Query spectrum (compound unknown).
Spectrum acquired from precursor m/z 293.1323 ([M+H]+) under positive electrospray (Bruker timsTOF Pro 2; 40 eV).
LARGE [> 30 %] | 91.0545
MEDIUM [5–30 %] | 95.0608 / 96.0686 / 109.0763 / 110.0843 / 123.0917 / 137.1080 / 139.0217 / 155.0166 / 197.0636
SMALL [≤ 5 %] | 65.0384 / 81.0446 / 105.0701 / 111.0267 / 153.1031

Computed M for [M+H]+: 293.1323 - 1.0073 = 292.1250
Only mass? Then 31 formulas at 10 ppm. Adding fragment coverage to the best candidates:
C13H14F2N6 +0.8 ppm, 93%
C15H20N2O2S +1.6 ppm, 100%
C12H21FN2O3S -2.3 ppm, 100%
Fragment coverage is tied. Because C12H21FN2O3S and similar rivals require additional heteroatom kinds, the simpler C15H20N2O2S is chosen (+1.6 ppm; RDBE 7).
Key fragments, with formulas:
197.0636 C10H13O2S+, loss of C5H8N2
155.0166 C7H7O2S+, loss of C8H14N2
139.0217 C7H7OS+, loss of C8H14N2O
137.1080 C8H13N2+, loss of C7H8O2S
110.0843 C6H10N2+, loss of C9H11O2S
96.0686 C5H8N2+, loss of C10H13O2S
91.0545 C7H7+, loss of C8H14N2O2S
These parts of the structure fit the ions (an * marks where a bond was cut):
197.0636 *CCCS(=O)(=O)c1cccc(C)c1
155.0166 *S(=O)(=O)c1cccc(C)c1
137.1080 *CCCn1cnc(C)c1C
110.0843 *Cn1cnc(C)c1C
Answer: 4,5-dimethyl-1-[3-(3-methylbenzenesulfonyl)propyl]-1H-imidazole; C15H20N2O2S; c1(C)c(C)ncn1CCCS(=O)(=O)c1cccc(C)c1
